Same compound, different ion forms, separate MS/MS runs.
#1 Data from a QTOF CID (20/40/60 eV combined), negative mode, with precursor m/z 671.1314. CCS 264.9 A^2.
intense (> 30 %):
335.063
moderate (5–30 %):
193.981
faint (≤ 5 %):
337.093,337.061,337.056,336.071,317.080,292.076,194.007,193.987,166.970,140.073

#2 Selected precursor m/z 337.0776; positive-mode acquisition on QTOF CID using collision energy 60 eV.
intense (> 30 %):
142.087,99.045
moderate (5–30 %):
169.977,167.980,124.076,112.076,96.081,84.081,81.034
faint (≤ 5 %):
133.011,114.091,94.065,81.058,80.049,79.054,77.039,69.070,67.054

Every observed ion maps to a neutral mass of 336.0693 from 671.1314 as [2M-H]-, 336.0703 from 337.0776 as [M+H]+.
{"formula": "C16H17ClN2O2S", "fragments": "from the [M+H]+ precursor, 142.087 C7H12NO2+, 99.045 C5H7O2+, 96.081 C6H10N+, 84.081 C5H10N+, 81.034 C5H5O+", "smiles": "O=C(O)C1CCN(Cc2nc(-c3cccc(Cl)c3)cs2)CC1"}
